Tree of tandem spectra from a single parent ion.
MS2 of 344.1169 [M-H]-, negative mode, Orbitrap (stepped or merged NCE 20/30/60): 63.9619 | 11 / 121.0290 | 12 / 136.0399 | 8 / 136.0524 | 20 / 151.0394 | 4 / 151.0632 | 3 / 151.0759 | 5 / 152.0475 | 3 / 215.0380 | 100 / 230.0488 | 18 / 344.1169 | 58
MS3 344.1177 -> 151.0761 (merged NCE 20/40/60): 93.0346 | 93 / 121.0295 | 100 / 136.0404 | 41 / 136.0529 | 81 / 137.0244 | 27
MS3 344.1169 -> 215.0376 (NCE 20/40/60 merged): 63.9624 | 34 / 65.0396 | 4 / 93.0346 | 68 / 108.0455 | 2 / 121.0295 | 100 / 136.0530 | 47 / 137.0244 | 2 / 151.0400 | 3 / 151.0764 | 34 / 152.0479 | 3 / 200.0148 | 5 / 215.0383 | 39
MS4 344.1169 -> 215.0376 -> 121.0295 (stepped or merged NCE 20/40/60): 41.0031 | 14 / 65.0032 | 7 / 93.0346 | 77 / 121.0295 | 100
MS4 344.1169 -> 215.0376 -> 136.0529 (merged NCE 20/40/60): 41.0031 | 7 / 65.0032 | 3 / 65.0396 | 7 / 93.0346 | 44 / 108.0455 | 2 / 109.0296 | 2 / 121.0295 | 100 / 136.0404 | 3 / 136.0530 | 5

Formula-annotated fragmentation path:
C15H22NO6S- -(C6H11NO4S)-> C9H11O2-
C15H22NO6S- -(C6H11NO2)-> C9H11O4S- -(CH3O2S)-> C8H8O2-
Candidate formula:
C15H23NO6S
Annotated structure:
COc1cc(C)c(S(=O)(=O)NC(C(=O)O)C(C)(C)C)cc1OC
Any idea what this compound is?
(2S)-2-(4,5-dimethoxy-2-methylbenzenesulfonamido)-3,3-dimethylbutanoic acid
